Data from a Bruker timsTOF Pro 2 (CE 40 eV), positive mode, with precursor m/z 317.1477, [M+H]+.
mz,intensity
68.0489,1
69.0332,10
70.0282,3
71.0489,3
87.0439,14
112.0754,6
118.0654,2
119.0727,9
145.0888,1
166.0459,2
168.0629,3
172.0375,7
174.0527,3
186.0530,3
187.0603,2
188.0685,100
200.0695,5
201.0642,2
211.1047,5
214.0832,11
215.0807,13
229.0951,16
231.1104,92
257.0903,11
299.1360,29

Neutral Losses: H2O (water) to 299.1360
Formula: C15H19F3N2O2
Smiles: OCCCC(=O)N1CCN(c2ccc(C(F)(F)F)cc2)CC1
Name: 4-hydroxy-1-{4-[4-(trifluoromethyl)phenyl]piperazin-1-yl}butan-1-one
